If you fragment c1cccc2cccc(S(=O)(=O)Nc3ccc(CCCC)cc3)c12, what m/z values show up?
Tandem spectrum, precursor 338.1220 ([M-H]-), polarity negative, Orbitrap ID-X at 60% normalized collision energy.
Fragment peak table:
143.0495:41 147.1045:47[C10H13N-] 148.1123:85[C10H14N-] 150.0554:16 191.0163:100[C10H7O2S-] 272.1431:12 274.1591:43 338.1209:8[C20H20NO2S-]
